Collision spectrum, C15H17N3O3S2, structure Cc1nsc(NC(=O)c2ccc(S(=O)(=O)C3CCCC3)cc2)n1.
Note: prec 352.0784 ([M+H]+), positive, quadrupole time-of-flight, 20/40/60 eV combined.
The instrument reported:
| m/z (Th) | Abundance |
| :--- | :--- |
| 121.029 | 999 |
| 352.079 | 869 |
| 168.996 | 531 |
| 237.059 | 446 |
| 284.016 | 241 |
| 93.034 | 134 |
| 104.026 | 118 |
| 311.052 | 104 |
| 219.047 | 46 |
| 199.984 | 22 |
